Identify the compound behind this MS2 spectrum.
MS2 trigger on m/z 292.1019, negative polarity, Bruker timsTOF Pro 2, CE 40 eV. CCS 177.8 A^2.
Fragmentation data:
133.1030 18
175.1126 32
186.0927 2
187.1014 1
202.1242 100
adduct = [M-H]-
neutral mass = 293.1086
precursor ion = C15H18NO3S-
fragments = 202.1242 C13H16NO-, 175.1126 C12H15O-, 133.1030 C10H13-
formula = C15H19NO3S
rdbe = 7
groups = carboxylic acid; amide; thioether; benzene ring
smiles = CC(C)(C)c1ccc(C(=O)N2CSCC2C(=O)O)cc1
